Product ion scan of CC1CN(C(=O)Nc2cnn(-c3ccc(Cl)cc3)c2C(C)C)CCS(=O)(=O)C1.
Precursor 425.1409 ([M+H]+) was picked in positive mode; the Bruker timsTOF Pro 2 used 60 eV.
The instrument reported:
220.028 : 100 [C10H7ClN3O+]; 169.076 : 63 [C11H9N2+]; 262.075 : 58 [C13H13ClN3O+]; 185.059 : 30; 184.099 : 23; 177.023 : 23; 158.048 : 21; 219.070 : 21; 165.023 : 20; 138.011 : 17; 183.093 : 16; 246.044 : 14 [C12H9ClN3O+]; 218.049 : 12 [C11H9ClN3+]; 212.083 : 12; 192.033 : 10 [C9H7ClN3+]; 247.051 : 10; 157.064 : 10; 226.098 : 9 [C13H12N3O+]; 205.054 : 8; 193.017 : 7
CCS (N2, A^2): 203.4
